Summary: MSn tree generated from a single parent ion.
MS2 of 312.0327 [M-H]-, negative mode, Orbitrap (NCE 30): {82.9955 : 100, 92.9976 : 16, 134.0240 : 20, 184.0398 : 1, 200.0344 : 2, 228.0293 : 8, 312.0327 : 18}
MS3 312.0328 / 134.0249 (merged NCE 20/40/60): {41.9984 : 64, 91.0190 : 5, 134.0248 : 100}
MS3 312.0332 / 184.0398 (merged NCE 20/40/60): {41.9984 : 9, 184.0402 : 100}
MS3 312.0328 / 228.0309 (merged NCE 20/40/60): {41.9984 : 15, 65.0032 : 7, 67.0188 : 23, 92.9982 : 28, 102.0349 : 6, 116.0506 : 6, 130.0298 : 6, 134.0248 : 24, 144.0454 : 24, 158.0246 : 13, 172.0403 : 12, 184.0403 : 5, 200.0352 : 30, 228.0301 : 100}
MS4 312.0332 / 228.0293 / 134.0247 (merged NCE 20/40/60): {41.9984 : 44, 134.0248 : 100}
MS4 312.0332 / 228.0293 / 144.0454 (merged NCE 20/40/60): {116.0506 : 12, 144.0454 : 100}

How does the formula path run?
C16H10NO4S-, minus C9H6O2S gives C7H4NO2-
C16H10NO4S-, minus C5H4O2S gives C11H6NO2-
C16H10NO4S-, minus C4H4S gives C12H6NO4-, minus C5H2O2 gives C7H4NO2-
Q: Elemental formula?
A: C16H11NO4S
Q: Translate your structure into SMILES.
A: O=C(Oc1cccc(NC(=O)c2cccs2)c1)c1ccco1
